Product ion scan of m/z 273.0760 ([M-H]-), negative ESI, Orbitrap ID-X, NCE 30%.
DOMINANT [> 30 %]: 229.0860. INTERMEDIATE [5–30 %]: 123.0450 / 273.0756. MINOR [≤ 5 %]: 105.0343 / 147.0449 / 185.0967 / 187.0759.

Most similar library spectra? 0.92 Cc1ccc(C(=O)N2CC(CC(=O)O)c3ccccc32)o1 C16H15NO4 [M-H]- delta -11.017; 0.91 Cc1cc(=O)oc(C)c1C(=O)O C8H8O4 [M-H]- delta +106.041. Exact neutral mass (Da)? 274.0841. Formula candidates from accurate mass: C7H18N2O7S (-0.7 ppm), C13H16F2O2S (-2.3 ppm), C9H7FN10 (-2.3 ppm), C15H14O5 (-3.1 ppm); 16 CHNOPSFCl formulas within 5 ppm. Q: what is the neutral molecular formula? C15H14O5. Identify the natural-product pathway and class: Shikimates and Phenylpropanoids / Phenolic acids (C6-C1). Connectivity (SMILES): Cc1cc(O)cc(Oc2cc(C)c(C(=O)O)c(O)c2)c1. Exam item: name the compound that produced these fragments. 10-deoxygerfelin.
